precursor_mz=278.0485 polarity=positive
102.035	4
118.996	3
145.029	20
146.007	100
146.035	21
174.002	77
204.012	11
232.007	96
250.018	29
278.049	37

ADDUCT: [M+H]+
NEUTRAL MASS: 277.0409
CANDIDATE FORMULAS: C11H5F2N5O2 (+0.3 ppm), C13H11NO4S (+1.2 ppm), C8H14F3NO2S2 (-2.1 ppm), C10H12FNO5S (-2.9 ppm), C10H13Cl2N3O2 (+9.9 ppm); 37 CHNOPSFCl formulas within 10 ppm
FORMULA: C13H11NO4S
FRAGMENTS: 250.018 C11H8NO4S+, 232.007 C11H6NO3S+, 204.012 C10H6NO2S+, 174.002 C9H4NOS+, 146.007 C8H4NS+
NEUTRAL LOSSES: C2H4 (ethylene) to 250.018, C2H6O (ethanol) to 232.007
SMILES: C(C)OC(=O)c1nc(-c2ccc3c(c2)OCO3)cs1
INSTRUMENT: Bruker timsTOF Pro 2
COLLISION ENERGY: 20/40/60 eV combined
CCS: 159.8
